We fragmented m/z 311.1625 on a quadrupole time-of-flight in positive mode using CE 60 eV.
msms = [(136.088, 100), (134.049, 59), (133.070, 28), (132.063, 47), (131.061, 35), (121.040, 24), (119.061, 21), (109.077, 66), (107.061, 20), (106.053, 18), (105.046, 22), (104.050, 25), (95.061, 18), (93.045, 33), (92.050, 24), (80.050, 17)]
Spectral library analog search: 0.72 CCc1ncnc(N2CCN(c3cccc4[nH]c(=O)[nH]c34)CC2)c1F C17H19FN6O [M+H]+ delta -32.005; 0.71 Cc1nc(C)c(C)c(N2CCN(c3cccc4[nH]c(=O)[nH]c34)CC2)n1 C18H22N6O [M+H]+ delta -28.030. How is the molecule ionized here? [M+H]+. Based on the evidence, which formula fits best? C16H18N6O. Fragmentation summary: 136.088 C7H10N3+, 131.061 C8H7N2+, 119.061 C7H7N2+, 105.046 C6H5N2+, 93.045 C5H5N2+. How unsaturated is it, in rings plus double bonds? 11. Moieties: aniline nitrogen; benzene ring; piperazine; imidazole; pyrimidine. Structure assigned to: 4-[4-(5-methylpyrimidin-4-yl)piperazin-1-yl]-2,3-dihydro-1H-1,3-benzodiazol-2-one. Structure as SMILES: Cc1cncnc1N1CCN(c2cccc3[nH]c(=O)[nH]c23)CC1.
